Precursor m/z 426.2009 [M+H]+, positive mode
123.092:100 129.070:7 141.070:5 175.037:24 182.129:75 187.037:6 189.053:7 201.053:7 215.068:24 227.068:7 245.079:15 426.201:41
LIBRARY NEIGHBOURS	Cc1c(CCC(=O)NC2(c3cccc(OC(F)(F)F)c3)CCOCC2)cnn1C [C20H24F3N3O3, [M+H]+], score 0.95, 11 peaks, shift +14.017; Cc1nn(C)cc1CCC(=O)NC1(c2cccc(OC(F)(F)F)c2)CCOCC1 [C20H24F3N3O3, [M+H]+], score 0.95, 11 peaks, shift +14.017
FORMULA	C21H26F3N3O3
PRECURSOR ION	C21H27F3N3O3+
FRAGMENTS	245.079 C12H12F3O2+; 215.068 C11H10F3O+; 182.129 C9H16N3O+; 175.037 C8H6F3O+; 123.092 C7H11N2+
SMILES	Cc1n[nH]c(C)c1C(C)CC(=O)NC1(c2cccc(OC(F)(F)F)c2)CCOCC1
INSTRUMENT	Bruker timsTOF Pro 2
COLLISION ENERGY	20/40/60 eV combined
CCS	191.3
